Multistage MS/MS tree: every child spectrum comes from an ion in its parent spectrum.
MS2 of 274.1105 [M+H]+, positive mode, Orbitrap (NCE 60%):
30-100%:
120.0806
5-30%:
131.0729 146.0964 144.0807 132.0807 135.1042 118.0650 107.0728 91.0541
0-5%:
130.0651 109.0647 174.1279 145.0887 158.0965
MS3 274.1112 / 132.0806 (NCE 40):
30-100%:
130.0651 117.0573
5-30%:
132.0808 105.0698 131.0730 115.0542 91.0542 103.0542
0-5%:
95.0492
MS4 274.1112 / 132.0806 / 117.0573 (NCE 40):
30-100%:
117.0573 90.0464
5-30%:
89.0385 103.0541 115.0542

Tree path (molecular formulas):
C12H20NO4S+, minus C3H10O4S gives C9H10N+, minus CH3 gives C8H7N+
- Anyone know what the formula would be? C12H19NO4S
- Proposed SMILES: CCN(CC(O)CS(=O)(=O)O)c1cccc(C)c1
